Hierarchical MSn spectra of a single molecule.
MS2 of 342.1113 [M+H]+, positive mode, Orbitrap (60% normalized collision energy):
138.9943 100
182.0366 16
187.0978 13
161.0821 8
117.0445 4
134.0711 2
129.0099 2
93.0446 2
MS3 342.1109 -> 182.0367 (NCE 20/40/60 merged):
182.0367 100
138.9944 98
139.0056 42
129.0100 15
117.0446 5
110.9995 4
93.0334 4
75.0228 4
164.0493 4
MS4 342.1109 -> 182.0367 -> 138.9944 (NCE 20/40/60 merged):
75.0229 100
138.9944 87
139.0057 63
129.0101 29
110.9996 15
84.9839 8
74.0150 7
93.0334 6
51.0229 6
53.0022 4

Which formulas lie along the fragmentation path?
C17H17ClN5O+ -(C8H8N4)-> C9H9ClNO+ -(C2H5N)-> C7H4ClO+
- Write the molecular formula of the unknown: C17H16ClN5O
- Annotated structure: O=C(NCCNc1cc(-n2cccc2)ncn1)c1ccccc1Cl
